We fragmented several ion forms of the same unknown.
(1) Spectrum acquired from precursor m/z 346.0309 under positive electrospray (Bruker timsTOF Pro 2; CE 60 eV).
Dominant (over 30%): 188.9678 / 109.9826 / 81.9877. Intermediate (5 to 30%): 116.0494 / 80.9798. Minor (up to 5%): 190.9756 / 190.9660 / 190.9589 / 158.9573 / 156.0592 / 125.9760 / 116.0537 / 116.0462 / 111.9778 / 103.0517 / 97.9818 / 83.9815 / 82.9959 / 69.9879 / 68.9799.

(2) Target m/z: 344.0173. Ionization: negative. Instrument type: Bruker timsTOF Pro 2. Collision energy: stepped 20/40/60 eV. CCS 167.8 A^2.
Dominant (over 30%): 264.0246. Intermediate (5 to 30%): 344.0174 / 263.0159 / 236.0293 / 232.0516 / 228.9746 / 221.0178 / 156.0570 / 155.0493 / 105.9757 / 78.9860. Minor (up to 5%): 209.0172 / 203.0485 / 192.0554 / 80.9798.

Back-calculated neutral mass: 345.0236 from 346.0309 as [M+H]+, 345.0246 from 344.0173 as [M-H]-.
- Formula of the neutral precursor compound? C15H11N3O3S2
- What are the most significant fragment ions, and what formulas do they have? from the [M+H]+ precursor, 116.0494 C8H6N+; 81.9877 C4H2S+; 80.9798 C4HS+
- Propose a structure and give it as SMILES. CS(=O)(=O)c1cc(-c2nc(-c3cccc4[nH]ccc34)no2)cs1
- Best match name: 4-[5-(5-methanesulfonylthiophen-3-yl)-1,2,4-oxadiazol-3-yl]-1H-indole
